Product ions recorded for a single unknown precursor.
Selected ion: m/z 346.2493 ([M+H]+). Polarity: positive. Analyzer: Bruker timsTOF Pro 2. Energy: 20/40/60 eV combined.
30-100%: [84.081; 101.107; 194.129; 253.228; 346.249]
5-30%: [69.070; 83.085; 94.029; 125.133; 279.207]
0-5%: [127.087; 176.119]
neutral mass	345.2416
precursor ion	C20H32N3O2+
formula	C20H31N3O2
smiles	CC(C)C1CCC(C(=O)N2CCC(NC(=O)c3ccc[nH]3)CC2)CC1
